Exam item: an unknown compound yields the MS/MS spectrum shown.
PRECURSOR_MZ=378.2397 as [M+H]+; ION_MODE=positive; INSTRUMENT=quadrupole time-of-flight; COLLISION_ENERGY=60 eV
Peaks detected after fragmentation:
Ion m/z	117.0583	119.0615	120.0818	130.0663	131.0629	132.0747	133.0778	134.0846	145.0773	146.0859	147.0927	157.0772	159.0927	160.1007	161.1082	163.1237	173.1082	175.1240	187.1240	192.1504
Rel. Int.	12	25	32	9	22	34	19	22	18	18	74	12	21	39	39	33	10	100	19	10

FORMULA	C20H31N3O4
SMILES	CCn1cnc2c1CCN(C(=O)CCOCC1CCCO1)C21CCOCC1
